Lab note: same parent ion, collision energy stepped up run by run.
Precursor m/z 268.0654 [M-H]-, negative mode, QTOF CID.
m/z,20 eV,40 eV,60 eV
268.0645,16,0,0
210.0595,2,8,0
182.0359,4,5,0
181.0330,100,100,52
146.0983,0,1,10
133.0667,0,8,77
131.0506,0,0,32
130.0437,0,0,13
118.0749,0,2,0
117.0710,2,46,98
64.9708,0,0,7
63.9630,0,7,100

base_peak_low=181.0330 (C9H9O2S-); base_peak_high=63.9630 (O2S-)
- Peak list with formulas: 181.0330 C9H9O2S-; 117.0710 C9H9-; 63.9630 O2S-
- Which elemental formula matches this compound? C12H15NO4S
- Top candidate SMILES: CN(CC(=O)O)S(=O)(=O)c1ccc2c(c1)CCC2
